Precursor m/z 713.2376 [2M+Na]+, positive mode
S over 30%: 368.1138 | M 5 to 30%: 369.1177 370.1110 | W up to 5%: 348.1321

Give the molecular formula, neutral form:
C18H20ClN3O2
Precursor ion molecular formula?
C36H40Cl2N6NaO4+
Which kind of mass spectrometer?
Bruker timsTOF Pro 2
Which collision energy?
40 eV
Collision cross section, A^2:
250.8
